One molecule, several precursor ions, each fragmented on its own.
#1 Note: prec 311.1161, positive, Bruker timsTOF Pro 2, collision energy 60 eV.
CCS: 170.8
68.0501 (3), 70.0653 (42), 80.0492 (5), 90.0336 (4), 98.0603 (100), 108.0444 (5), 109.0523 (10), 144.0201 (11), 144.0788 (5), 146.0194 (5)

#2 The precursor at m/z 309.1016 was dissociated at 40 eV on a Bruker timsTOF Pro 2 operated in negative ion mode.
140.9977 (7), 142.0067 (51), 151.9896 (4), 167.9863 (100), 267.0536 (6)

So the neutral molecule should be 310.1088 from 311.1161 as [M+H]+, 310.1089 from 309.1016 as [M-H]-.
Which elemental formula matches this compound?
C15H19ClN2O3
Peak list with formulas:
from the [M-H]- precursor, 267.0536 C12H12ClN2O3-; 167.9863 C7H3ClNO2-; 151.9896 C7H3ClNO-; 142.0067 C6H5ClNO-
Suggested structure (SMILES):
CC(C)Oc1c(Cl)cccc1NC(=O)C1CCCC(=O)N1
